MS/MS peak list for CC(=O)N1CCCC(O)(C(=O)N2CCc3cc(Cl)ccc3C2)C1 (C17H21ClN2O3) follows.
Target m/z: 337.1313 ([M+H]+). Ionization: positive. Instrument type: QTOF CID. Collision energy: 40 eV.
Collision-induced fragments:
100.076  70 C5H10NO+, 110.061  22 C6H8NO+, 142.087  14 C7H12NO2+, 151.032  17 C9H8Cl+, 166.043  8 C9H9ClN+, 168.058  100 C9H11ClN+, 176.028  22 C10H7ClN+, 194.038  41 C10H9ClNO+
